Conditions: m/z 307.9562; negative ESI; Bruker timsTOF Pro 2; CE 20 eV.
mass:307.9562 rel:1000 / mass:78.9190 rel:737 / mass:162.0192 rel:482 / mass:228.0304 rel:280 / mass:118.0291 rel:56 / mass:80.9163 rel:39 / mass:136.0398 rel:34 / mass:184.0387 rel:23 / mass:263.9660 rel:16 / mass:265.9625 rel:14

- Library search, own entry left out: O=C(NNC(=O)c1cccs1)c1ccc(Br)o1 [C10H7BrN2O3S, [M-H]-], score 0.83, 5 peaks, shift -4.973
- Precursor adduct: [M-H]-
- Assigned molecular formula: C12H8BrNO4
- how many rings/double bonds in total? 9
- Write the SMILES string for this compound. O=C(O)c1ccc(NC(=O)c2ccc(Br)o2)cc1
- Compound: 4-(5-bromofuran-2-amido)benzoic acid
